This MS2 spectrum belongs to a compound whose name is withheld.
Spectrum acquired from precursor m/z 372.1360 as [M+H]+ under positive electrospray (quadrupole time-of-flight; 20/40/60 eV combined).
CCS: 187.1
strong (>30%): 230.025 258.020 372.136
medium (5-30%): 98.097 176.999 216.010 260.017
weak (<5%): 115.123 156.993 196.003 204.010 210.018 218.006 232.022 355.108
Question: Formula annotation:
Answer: C17H20F3N3OS
Question: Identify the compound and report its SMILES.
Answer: CC1CC(N)CCN1C(=O)CCc1nc2cc(C(F)(F)F)ccc2s1
Question: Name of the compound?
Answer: 1-(4-amino-2-methylpiperidin-1-yl)-3-[5-(trifluoromethyl)-1,3-benzothiazol-2-yl]propan-1-one
